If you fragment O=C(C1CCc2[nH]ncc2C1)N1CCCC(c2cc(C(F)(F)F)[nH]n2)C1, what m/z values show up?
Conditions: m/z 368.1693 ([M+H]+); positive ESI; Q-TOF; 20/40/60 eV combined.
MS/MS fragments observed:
mz	height
77.040	2.7
94.066	5.5
121.077	50.6
130.079	2.2
131.091	2.4
149.033	2.9
151.048	2.4
155.043	2.2
171.072	6.9
175.048	2.2
185.126	4.7
191.080	21.2
203.079	2.7
218.088	3.0
220.107	94.7
368.171	100.0
